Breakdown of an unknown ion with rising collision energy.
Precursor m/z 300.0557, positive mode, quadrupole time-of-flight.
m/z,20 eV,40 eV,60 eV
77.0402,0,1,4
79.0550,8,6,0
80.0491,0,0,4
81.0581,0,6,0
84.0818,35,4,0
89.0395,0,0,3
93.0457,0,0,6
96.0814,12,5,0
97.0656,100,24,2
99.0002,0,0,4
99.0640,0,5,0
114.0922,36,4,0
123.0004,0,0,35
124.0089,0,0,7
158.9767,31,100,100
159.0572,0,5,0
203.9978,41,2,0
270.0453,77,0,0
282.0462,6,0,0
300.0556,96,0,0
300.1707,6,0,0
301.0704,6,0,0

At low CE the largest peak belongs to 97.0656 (C6H9O+); by high CE, 158.9767 (C7H5Cl2+) is largest.
ADDUCT: [M+H-H2O]+
FORMULA: C14H17Cl2NO3
SMILES: O=C(Cc1cc(Cl)ccc1Cl)NCC1(O)CCOCC1
